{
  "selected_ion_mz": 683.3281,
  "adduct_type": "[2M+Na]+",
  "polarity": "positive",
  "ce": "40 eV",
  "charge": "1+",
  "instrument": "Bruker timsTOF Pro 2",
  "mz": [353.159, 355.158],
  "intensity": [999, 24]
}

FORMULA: C17H22N4O3
FRAGMENTS: 353.159 C17H22N4NaO3+
